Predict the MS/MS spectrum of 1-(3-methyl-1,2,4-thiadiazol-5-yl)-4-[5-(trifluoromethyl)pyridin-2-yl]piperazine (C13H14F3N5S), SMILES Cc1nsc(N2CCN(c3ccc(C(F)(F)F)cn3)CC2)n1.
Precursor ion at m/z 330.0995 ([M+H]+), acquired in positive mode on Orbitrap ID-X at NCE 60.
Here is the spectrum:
strong (>30%): 189.0633 [C8H8F3N2+]
medium (5-30%): 74.0057 91.0541 101.0166 [C3H5N2S+] 142.0435 [C5H8N3S+] 162.0525 164.0317 187.0478 [C8H6F3N2+] 215.0791 [C10H10F3N2+]
weak (<5%): 42.0338 [C2H4N+] 59.9902 163.0477 [C6H6F3N2+] 169.0566 [C8H7F2N2+] 200.0554 [C9H7F3N2+] 205.0041
